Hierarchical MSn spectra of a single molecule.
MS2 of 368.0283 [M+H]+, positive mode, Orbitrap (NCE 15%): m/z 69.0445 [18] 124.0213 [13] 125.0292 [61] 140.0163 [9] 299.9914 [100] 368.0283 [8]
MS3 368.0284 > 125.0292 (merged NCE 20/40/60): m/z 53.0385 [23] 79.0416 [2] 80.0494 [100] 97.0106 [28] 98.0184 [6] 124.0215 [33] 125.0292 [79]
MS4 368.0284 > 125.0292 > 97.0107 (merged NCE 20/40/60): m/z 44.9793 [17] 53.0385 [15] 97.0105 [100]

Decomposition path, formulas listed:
C15H15ClN3O2S2+ -(C9H8ClN2O2S)-> C6H7NS+ -(CH2N)-> C5H5S+
formula	C15H14ClN3O2S2
smiles	O=S(=O)(NCC(c1ccsc1)n1cccn1)c1ccccc1Cl
